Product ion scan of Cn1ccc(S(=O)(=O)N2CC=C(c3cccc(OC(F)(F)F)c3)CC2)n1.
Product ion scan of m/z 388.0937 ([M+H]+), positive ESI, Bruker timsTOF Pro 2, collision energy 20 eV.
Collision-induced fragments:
BIG PEAKS (over 30%): [174.0337, 227.0681, 145.0071]
SMALL PEAKS (up to 5%): [162.0337, 141.0703]
Ion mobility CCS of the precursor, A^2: 264.9
